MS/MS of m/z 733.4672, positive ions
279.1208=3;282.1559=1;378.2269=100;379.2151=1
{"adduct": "[2M+Na]+", "formula": "C20H29N5O", "fragments": "378.2269 C20H29N5NaO+", "smiles": "Cc1cc(C)n(C(C)CC(=O)N2CCN(C(C)c3cccnc3)CC2)n1", "instrument": "Bruker timsTOF Pro 2", "collision_energy": "stepped 20/40/60 eV", "ccs": "270.7"}
